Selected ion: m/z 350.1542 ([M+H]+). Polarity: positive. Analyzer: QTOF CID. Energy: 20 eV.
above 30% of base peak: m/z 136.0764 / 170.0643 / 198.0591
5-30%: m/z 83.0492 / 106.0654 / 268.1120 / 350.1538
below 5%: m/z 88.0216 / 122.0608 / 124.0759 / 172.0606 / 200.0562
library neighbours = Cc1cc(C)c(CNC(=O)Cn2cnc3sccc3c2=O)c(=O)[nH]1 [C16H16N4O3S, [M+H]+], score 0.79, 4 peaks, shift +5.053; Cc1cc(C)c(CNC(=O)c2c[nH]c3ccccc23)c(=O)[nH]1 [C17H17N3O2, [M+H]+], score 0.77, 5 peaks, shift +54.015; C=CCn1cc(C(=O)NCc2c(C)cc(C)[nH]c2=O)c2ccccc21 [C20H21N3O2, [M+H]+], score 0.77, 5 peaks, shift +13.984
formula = C17H23N3O3S
precursor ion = C17H24N3O3S+
fragments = 268.1120 C12H18N3O2S+, 198.0591 C9H12NO2S+, 170.0643 C8H12NOS+, 136.0764 C8H10NO+, 83.0492 C5H7O+
smiles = C(NC(=O)C1CSCN1C(=O)C1CCC1)c1ccc(C)nc1OC
